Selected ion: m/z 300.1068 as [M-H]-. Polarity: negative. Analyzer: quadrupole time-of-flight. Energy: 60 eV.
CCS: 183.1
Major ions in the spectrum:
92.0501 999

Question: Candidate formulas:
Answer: C10H19N7S2 (-0.9 ppm), C8H21FN5O2PS (+1.0 ppm), C17H19NO2S (+1.4 ppm), C9H24ClN5S2 (-6.9 ppm), C14H23NO2S2 (-9.8 ppm); 37 CHNOPSFCl formulas within 10 ppm
Question: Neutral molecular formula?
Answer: C17H19NO2S
Question: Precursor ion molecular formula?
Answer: C17H18NO2S-
Question: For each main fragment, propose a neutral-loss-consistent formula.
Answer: 92.0501 C6H6N-
Question: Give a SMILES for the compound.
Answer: c1(C)ccc(C)cc1CS(=O)CC(=O)Nc1ccccc1
